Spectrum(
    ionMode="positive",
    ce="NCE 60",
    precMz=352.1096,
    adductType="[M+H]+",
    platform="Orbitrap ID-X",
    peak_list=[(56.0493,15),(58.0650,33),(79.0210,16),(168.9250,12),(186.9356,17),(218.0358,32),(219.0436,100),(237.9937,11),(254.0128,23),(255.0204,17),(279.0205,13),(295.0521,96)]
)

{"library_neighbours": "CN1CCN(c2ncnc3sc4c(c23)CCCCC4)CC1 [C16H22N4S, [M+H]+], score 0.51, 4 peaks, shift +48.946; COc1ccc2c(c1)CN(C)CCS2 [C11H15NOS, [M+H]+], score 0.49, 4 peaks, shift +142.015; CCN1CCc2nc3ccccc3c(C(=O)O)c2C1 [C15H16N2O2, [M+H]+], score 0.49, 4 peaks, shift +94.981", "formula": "C16H19Cl2N5", "class": "Organoheterocyclic compounds > Diazines > Pyrimidines and pyrimidine derivatives", "smiles": "CC1CN(c2ncc(-c3cccc(Cl)c3Cl)c(N)n2)CC(C)N1"}
